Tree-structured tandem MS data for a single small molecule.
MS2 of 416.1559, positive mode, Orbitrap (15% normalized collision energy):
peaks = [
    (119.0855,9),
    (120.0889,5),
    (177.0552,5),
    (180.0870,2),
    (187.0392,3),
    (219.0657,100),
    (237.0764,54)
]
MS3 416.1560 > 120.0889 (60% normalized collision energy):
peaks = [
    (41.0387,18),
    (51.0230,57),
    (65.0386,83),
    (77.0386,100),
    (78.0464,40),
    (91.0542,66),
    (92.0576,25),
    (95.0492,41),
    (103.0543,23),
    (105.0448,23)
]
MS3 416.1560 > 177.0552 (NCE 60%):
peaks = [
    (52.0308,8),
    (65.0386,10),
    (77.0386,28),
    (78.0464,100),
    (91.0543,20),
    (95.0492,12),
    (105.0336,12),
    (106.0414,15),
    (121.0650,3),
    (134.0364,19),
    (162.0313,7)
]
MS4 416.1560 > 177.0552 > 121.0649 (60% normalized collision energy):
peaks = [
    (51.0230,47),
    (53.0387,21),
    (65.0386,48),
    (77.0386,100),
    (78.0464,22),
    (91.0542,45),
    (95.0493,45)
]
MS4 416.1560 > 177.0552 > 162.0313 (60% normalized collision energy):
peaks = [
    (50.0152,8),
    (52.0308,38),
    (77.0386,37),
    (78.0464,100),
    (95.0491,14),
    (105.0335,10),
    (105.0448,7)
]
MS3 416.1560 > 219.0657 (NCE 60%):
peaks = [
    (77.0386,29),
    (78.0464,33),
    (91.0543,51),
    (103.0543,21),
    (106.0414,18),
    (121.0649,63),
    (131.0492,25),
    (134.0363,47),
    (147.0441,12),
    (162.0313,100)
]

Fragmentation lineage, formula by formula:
C18H26NO10+ -(C8H17NO7)-> C10H9O3+ -(C2O2)-> C8H9O+
C18H26NO10+ -(C8H17NO7)-> C10H9O3+ -(CH3)-> C9H6O3+
C18H26NO10+ -(C6H15NO6)-> C12H11O4+
Question: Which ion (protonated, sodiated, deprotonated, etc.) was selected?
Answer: [M+NH4]+
Question: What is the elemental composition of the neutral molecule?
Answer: C18H22O10
Question: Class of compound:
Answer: Organooxygen compounds / Carbohydrates and carbohydrate conjugates
Question: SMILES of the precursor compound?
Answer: COc1c(OC2OC(CO)C(O)C(O)C2O)c(CCC(=O)O)cc2ccoc12
Question: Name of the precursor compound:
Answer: Cnidioside B
